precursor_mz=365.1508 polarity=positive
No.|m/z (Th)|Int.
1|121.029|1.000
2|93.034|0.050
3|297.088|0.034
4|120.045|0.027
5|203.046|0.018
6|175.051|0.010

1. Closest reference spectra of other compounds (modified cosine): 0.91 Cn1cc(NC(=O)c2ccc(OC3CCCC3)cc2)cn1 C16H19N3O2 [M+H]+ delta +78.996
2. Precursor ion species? [M+H]+
3. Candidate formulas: C14H20N8O2S (+1.5 ppm), C21H20N2O4 (+3.3 ppm), C18H30ClFS2 (-7.2 ppm); 94 CHNOPSFCl formulas within 10 ppm
4. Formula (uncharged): C21H20N2O4
5. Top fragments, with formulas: 297.088 C16H13N2O4+, 121.029 C7H5O2+, 93.034 C6H5O+
6. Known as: 4-(cyclopentyloxy)-N-(2-methyl-1,3-dioxo-2,3-dihydro-1H-isoindol-5-yl)benzamide
7. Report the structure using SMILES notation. CN1C(=O)c2ccc(NC(=O)c3ccc(OC4CCCC4)cc3)cc2C1=O
8. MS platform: Bruker timsTOF Pro 2
9. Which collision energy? 40 eV
10. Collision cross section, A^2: 200.4
